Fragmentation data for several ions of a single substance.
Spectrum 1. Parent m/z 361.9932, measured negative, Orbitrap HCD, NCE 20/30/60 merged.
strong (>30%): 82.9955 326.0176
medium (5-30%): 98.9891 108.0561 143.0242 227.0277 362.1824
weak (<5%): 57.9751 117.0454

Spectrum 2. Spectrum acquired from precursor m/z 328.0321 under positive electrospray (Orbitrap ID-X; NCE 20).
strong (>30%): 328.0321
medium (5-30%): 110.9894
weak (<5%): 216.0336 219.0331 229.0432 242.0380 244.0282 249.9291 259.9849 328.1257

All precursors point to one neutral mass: 327.0238 from 361.9932 as [M+Cl]-; 327.0248 from 328.0321 as [M+H]+.
{"formula": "C14H9N5OS2", "fragments": "from the [M+Cl]- precursor, 326.0176 C14H8N5OS2-, 82.9955 C4H3S-", "name": "N-[4-([1,2,4]triazolo[3,4-b][1,3,4]thiadiazol-6-yl)phenyl]thiophene-2-carboxamide", "smiles": "O=C(Nc1ccc(-c2nn3cnnc3s2)cc1)c1cccs1"}
